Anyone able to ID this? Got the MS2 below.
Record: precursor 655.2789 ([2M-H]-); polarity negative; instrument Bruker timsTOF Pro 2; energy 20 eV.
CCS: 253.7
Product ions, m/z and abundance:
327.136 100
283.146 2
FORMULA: C18H20N2O4
NAME: 6-{[2-(3-methoxyphenyl)-2-methylpropyl]carbamoyl}pyridine-2-carboxylic acid
SMILES: c1cc(OC)cc(C(C)(C)CNC(=O)c2cccc(C(=O)O)n2)c1
